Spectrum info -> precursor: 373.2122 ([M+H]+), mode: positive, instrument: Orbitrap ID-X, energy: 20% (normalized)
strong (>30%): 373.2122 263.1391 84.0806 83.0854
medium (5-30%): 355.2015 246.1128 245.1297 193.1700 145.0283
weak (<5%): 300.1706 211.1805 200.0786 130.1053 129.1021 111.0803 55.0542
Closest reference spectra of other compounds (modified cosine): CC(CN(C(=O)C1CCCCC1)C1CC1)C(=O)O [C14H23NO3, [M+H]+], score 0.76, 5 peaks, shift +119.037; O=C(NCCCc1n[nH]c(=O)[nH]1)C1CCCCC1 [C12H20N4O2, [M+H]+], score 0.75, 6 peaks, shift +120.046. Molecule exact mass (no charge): 372.2049. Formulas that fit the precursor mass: C21H28N2O4 (0.0 ppm), C22H24N6 (-3.5 ppm), C18H35ClF2OS (-4.3 ppm); 30 CHNOPSFCl formulas within 5 ppm. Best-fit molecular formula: C21H28N2O4. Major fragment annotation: 263.1391 C14H19N2O3+; 84.0806 C5H10N+; 83.0854 C6H11+. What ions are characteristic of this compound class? 84.0806 = tetrahydropyridinium (piperidine type). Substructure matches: carboxylic acid, amide, benzene ring, piperidine. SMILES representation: O=C(O)c1ccc(CC(=O)N2CCC(NC(=O)C3CCCCC3)CC2)cc1.
